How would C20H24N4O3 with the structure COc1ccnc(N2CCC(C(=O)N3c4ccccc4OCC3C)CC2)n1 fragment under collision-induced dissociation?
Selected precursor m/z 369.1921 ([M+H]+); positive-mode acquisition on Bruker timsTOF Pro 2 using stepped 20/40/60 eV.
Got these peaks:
- low [up to 5%]: 123.092 [C7H11N2+], 150.067 [C7H8N3O+], 176.083 [C9H10N3O+], 202.097 [C11H12N3O+]
- mid [5 to 30%]: 109.040 [C5H5N2O+], 164.083 [C8H10N3O+], 190.098 [C10H12N3O+]
- high [over 30%]: 138.067 [C6H8N3O+], 192.114 [C10H14N3O+], 220.109 [C11H14N3O2+], 369.194 [C20H25N4O3+]
CCS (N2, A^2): 189.5
